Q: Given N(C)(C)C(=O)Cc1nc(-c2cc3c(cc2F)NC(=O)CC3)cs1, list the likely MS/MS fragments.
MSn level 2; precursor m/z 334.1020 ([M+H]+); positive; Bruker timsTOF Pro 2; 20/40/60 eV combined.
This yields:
S [over 30%]: 334.1023	221.0310
M [5 to 30%]: 289.0444	261.0494	193.0357	192.0276
W [up to 5%]: 223.0281	72.0447
CCS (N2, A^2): 179.3
